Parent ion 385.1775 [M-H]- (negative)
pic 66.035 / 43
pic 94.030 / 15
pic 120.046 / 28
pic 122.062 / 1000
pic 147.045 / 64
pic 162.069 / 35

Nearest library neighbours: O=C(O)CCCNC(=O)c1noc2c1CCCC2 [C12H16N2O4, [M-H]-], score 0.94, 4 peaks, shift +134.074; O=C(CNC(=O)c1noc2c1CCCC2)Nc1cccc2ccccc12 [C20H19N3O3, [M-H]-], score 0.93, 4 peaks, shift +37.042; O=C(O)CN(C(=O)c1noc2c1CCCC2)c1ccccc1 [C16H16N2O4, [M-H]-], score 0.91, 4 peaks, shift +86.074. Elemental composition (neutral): C21H26N2O5. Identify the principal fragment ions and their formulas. 147.045 C9H7O2-; 122.062 C7H8NO-; 66.035 C4H4N-. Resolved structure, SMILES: COc1cc2c(cc1OC)C(CC(=O)O)N(Cc1noc3c1CCCC3)CC2. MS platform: Bruker timsTOF Pro 2. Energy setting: 40 eV. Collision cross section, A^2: 200.6.
